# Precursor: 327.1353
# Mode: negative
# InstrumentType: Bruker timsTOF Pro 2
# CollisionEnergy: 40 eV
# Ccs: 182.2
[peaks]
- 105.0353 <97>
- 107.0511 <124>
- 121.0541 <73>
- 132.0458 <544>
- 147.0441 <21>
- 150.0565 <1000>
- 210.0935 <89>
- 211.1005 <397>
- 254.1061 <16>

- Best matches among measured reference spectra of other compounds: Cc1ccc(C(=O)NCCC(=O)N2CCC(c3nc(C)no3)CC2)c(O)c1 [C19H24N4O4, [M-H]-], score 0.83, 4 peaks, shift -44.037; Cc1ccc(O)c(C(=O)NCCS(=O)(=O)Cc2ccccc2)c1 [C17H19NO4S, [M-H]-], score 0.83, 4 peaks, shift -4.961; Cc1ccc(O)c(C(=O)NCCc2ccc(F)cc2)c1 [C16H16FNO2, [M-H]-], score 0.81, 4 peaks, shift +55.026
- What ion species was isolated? [M-H]-
- What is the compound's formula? C18H20N2O4
- Annotate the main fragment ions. 150.0565 C8H8NO2-, 132.0458 C8H6NO-, 107.0511 C7H7O-
- SMILES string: COc1ccc(C)cc1NC(=O)COc1cc(C)ccc1C(N)=O
